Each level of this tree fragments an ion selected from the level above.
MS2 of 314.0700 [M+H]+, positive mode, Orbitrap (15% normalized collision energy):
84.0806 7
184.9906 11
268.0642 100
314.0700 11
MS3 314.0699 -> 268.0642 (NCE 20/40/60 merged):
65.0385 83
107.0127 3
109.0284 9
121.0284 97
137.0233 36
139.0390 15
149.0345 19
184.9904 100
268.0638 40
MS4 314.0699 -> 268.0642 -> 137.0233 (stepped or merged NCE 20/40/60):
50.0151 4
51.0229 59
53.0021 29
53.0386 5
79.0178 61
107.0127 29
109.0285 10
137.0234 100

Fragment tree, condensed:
C13H16NO6S+ -(CH2O2)-> C12H14NO4S+
So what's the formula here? C13H15NO6S. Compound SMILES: O=S(=O)(c1ccc2c(c1)OCO2)N1C(C)CCC1C(=O)O.
